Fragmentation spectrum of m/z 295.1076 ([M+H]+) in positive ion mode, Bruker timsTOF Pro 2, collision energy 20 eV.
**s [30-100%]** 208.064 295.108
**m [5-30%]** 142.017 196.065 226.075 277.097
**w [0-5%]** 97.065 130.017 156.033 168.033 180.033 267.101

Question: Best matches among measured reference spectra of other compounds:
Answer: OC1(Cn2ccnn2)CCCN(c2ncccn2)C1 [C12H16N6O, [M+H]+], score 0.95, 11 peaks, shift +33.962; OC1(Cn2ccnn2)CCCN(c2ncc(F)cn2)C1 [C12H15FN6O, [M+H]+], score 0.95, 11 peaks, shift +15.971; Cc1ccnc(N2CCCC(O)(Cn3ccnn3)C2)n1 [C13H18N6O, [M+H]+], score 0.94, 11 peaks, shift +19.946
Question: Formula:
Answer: C12H15ClN6O
Question: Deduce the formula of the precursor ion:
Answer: C12H16ClN6O+
Question: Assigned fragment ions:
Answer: 277.097 C12H14ClN6+, 226.075 C10H13ClN3O+, 208.064 C10H11ClN3+, 196.065 C9H11ClN3+, 156.033 C6H7ClN3+, 142.017 C5H5ClN3+
Question: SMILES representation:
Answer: OC1(Cn2ccnn2)CCCN(c2ncc(Cl)cn2)C1
